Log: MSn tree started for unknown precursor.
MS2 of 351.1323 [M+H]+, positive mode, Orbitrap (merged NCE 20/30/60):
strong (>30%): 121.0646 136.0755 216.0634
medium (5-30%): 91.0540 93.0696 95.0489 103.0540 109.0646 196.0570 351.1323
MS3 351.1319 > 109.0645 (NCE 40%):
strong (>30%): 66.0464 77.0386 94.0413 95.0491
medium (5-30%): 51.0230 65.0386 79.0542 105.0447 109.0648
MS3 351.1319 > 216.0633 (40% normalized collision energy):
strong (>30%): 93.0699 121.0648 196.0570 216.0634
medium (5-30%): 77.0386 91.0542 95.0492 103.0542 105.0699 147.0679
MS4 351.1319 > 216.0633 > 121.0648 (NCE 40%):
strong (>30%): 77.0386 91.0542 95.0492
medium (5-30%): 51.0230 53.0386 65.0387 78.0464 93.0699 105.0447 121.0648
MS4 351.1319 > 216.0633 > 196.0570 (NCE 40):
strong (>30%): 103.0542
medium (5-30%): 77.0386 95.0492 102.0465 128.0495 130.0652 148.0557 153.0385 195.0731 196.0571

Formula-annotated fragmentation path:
C18H18F3N2O2+ -(C11H9F3N2O)-> C7H9O+
C18H18F3N2O2+ -(C8H9NO)-> C10H9F3NO+ -(FH)-> C10H8F2NO+
{"formula": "C18H17F3N2O2", "class": "Benzene and substituted derivatives / Anilides", "smiles": "COc1cccc(C=NN(C(=O)C(F)(F)F)c2ccc(C)cc2C)c1"}
